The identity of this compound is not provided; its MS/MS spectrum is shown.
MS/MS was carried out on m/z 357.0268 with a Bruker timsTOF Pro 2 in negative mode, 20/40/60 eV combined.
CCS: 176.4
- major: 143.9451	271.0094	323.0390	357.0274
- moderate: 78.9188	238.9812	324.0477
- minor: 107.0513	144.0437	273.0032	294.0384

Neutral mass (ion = [M-H]-): 357.0268 + 1.0073 = 358.0341 Da.
The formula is C14H19BrN2O2S (-2.7 ppm, RDBE 6).
Main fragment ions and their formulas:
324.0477 C14H17BrN2O2-, loss of HS
323.0390 C14H16BrN2O2-, loss of hydrogen sulfide (H2S)
271.0094 C10H12BrN2O2-, loss of C4H6S
238.9812 C9H8BrN2O-, loss of C5H10OS
143.9451 C4H3BrN-, loss of C10H15NO2S
78.9188 Br-, loss of C14H18N2O2S; bromide
Assign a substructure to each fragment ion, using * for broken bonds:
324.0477 *CCC(C*)N(CC1CCCO1)C(=O)c1cc(Br)c[nH]1
323.0390 *CCC(C*)N(CC1CCCO1)C(=O)c1cc(Br)c[nH]1
271.0094 *N(CC1CCCO1)C(=O)c1cc(Br)c[nH]1
143.9451 *c1cc(Br)c[nH]1
Structure: O=C(c1cc(Br)c[nH]1)N(CC1CCCO1)C1CCSC1 (C14H19BrN2O2S).
